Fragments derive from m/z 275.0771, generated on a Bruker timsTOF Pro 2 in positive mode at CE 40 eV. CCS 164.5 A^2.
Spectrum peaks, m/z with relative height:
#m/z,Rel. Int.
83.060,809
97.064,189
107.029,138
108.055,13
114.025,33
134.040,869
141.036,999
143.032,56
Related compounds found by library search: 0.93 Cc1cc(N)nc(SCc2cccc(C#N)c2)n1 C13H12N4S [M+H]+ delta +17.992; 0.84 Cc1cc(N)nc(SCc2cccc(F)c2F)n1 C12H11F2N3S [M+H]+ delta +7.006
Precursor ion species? [M+H]+
Exact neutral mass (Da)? 274.0688
Top-ranked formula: C13H11FN4S
Substructures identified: nitrile, thioether, benzene ring, pyrimidine, aryl fluoride
Enter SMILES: Cc1cc(N)nc(SCc2cc(C#N)ccc2F)n1
